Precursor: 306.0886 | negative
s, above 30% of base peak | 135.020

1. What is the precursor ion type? [M-H]-
2. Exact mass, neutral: 307.0957
3. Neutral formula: C17H13N3O3
4. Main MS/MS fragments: 135.020 C6H3N2O2-
5. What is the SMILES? Cc1ccc(-c2cnc(Cn3c(=O)oc4cccnc43)o2)cc1
6. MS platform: Bruker timsTOF Pro 2
7. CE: 40 eV
8. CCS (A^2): 180.9
